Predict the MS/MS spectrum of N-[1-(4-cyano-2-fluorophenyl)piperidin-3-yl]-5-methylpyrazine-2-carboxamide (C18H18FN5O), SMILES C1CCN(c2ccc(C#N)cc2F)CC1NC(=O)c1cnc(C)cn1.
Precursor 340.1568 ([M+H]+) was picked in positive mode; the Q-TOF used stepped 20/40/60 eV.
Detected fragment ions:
93.0452 7 C5H5N2+
95.0608 3 C5H7N2+
102.0339 2 C7H4N+
120.0249 4 C7H3FN+
121.0379 3
134.0404 2 C8H5FN+
135.0475 2 C8H6FN+
147.0359 30 C8H4FN2+
149.0514 15 C8H6FN2+
161.0516 10 C9H6FN2+
173.0522 3 C10H6FN2+
175.0673 12 C10H8FN2+
201.0824 3 C12H10FN2+
203.0985 100 C12H12FN2+
340.1575 50 C18H19FN5O+
CCS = 183.4
